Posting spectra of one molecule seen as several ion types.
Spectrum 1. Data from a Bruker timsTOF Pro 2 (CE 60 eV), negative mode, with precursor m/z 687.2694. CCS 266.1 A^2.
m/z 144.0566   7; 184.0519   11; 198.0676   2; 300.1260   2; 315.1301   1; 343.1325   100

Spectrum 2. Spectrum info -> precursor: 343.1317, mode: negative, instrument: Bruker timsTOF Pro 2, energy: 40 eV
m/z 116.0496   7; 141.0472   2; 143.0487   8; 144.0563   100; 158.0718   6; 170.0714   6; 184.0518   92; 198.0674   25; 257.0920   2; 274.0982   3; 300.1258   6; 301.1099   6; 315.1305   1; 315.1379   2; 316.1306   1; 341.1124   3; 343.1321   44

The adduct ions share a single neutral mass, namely 344.1383 from 687.2694 as [2M-H]-; 344.1390 from 343.1317 as [M-H]-.
formula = C19H16N6O
fragments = from the [2M-H]- precursor, 343.1325 C19H15N6O-, 184.0519 C10H6N3O-, 144.0566 C8H6N3-
smiles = Cn1ccnc1-c1cccc(NC(=O)c2cccc(-c3ncn[nH]3)c2)c1
